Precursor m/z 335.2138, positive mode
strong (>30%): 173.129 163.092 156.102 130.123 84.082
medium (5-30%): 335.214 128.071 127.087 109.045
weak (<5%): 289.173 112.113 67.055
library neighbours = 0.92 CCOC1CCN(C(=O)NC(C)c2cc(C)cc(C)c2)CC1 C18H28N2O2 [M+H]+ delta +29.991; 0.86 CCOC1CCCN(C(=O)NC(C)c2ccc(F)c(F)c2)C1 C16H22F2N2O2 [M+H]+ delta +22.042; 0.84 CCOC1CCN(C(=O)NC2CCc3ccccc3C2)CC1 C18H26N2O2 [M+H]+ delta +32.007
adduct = [M+H]+
candidate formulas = C21H31ClO (+0.5 ppm), C19H27FN2O2 (+2.6 ppm), C22H26N2O (+6.0 ppm), C17H35O2PS (-9.0 ppm); 22 CHNOPSFCl formulas within 10 ppm
formula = C19H27FN2O2
smiles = c1cc(F)ccc1C(NC(=O)N1CCC(OCC)CC1)C1CCC1
instrument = Bruker timsTOF Pro 2
collision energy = 20 eV
